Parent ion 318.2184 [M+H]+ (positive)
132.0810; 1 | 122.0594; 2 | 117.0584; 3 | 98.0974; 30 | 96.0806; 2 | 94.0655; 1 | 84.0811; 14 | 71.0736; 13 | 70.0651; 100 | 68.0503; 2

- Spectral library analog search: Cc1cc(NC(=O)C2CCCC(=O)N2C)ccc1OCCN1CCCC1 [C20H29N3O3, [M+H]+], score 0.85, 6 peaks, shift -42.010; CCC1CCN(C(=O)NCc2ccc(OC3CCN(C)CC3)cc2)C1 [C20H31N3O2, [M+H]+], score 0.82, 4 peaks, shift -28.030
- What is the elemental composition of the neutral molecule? C18H27N3O2
- Signature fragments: 70.0651 = pyrrolinium (proline/pyrrolidine immonium)
- Note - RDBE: 7
- Give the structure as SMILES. Cc1cc(NC(=O)C2CCCN2)ccc1OCCN1CCCC1
- Identify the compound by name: N-{3-methyl-4-[2-(pyrrolidin-1-yl)ethoxy]phenyl}pyrrolidine-2-carboxamide
- Instrument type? Bruker timsTOF Pro 2
- CE: 60 eV
- CCS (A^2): 176.4
